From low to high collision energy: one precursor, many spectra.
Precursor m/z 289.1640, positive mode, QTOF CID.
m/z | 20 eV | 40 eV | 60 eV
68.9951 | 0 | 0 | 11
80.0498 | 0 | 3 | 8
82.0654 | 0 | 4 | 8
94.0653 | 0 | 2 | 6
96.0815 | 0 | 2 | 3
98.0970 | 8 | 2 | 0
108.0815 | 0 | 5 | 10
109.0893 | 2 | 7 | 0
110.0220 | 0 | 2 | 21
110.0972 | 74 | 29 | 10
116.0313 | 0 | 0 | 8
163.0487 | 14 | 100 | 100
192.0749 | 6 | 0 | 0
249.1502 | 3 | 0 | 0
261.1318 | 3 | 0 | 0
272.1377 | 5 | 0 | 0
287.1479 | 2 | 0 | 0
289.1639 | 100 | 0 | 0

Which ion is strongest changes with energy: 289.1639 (C13H20F3N4+) at the low end, 163.0487 (C6H6F3N2+) at the high end.
1. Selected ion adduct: [M+H]+
2. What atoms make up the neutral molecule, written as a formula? C13H19F3N4
3. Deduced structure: Cn1nc(C(F)(F)F)cc1CN1CCC2(CCCN2)C1
